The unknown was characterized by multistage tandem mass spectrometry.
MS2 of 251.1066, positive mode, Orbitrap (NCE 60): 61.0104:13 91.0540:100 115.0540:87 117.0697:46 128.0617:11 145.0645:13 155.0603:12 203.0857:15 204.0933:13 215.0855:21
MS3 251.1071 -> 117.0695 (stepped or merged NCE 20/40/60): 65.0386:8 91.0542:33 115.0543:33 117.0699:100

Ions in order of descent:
C17H15O2+ -(C8H6O2)-> C9H9+
Adduct: [M+H]+
Formula: C17H14O2
Smiles: c1ccccc1CC1=C(c2ccccc2)COC1=O
Name: Ralfuranone L
